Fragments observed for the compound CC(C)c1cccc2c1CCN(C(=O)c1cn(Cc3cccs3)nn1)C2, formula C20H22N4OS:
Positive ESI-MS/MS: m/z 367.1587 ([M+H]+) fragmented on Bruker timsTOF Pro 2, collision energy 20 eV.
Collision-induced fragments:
97.0109 (999), 166.0326 (59), 174.1279 (214), 367.1582 (196)
